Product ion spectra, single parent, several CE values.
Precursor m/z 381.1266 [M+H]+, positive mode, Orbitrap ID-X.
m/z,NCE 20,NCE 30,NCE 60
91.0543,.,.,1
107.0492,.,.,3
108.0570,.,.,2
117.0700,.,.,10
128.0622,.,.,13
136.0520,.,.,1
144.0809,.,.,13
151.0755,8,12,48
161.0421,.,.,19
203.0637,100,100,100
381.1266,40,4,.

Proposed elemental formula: C21H20N2O3S. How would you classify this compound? Naphthothiazoles. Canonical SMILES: COc1ccc(CC(=O)Nc2nc3c(s2)CCc2ccccc2-3)cc1OC.
